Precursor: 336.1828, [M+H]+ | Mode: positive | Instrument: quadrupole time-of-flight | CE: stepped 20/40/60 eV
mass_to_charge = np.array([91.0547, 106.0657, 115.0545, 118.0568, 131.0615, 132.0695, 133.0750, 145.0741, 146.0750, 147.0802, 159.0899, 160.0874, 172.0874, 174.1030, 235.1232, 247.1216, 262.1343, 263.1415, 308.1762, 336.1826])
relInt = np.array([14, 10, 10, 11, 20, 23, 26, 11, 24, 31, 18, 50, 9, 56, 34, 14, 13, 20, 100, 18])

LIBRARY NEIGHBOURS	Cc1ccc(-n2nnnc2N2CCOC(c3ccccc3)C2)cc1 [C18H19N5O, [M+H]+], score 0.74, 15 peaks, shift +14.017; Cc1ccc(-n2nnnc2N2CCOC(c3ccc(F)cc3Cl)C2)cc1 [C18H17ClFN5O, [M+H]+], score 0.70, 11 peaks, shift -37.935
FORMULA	C19H21N5O
FRAGMENTS	147.0802 C10H11O+, 115.0545 C9H7+, 91.0547 C7H7+
SMILES	Cc1ccc(-n2nnnc2N2CCOC(C)(c3ccccc3)C2)cc1
